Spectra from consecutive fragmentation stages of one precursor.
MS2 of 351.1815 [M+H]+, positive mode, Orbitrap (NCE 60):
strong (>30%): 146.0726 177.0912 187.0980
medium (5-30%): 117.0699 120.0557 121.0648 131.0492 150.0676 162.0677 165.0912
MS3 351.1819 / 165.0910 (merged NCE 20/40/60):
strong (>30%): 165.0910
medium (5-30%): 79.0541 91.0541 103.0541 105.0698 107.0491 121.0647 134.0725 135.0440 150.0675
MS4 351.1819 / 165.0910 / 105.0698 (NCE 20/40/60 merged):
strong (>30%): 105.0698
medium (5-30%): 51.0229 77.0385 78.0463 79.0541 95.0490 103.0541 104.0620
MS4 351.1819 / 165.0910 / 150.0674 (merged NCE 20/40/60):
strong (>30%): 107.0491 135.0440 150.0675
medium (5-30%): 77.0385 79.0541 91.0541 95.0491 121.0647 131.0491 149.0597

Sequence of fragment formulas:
C20H23N4O2+, minus C10H10N4 gives C10H13O2+, minus C2H4O2 gives C8H9+
C20H23N4O2+, minus C10H10N4 gives C10H13O2+, minus CH3 gives C9H10O2+
Suggest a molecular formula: C20H22N4O2
Translate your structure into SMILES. COc1cc2c(cc1OC)CN(c1nccn3nc(C4CC4)cc13)CC2
